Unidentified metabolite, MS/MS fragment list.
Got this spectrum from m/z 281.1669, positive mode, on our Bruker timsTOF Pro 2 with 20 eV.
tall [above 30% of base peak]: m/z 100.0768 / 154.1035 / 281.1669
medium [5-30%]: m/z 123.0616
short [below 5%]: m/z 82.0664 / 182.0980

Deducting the [M+H]+ adduct from the precursor gives 281.1669 - 1.0073 = 280.1596 Da.
Formula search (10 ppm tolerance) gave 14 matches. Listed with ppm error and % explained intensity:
C15H21FN2O2 +3.3 ppm, 99%
C8H18F2N8O +8.8 ppm, 96%
C10H24N4O3S +9.7 ppm, 96%
The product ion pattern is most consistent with C15H21FN2O2 (mass error +3.3 ppm, RDBE 6).
Diagnostic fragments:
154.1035 C9H13FN+, loss of C6H9NO2
123.0616 C8H8F+, loss of C7H14N2O2
100.0768 C5H10NO+, loss of C10H12FNO
Interpreted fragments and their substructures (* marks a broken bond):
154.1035 *N(C)CCc1ccc(F)cc1
123.0616 *CCc1ccc(F)cc1
100.0768 *C1NCCOC1C
In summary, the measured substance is CC1OCCNC1C(=O)N(C)CCc1ccc(F)cc1, of composition C15H21FN2O2.
